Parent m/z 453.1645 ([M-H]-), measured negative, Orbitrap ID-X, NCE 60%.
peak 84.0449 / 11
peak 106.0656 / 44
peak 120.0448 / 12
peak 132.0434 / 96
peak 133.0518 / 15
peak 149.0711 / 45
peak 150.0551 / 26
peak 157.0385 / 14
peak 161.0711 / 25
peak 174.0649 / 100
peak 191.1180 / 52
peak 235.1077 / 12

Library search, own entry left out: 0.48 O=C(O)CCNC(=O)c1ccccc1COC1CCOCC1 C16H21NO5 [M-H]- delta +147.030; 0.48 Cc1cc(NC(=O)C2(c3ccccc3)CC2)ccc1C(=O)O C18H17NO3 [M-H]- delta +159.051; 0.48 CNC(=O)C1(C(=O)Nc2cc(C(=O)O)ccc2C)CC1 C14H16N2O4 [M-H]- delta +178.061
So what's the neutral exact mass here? 454.1713
Which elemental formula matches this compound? C20H22N8O5
Which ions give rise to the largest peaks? 235.1077 C12H15N2O3-; 157.0385 C6H7NO4-; 132.0434 C5H8O4-; 120.0448 C7H6NO-; 106.0656 C7H8N-; 84.0449 C4H6NO-
Any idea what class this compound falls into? Carboxylic acids and derivatives / Amino acids, peptides, and analogues
Give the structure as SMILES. CN(Cc1cnc2nc(N)nc(N)c2n1)c1ccc(C(=O)NC(CCC(=O)O)C(=O)O)cc1
Compound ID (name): methotrexate
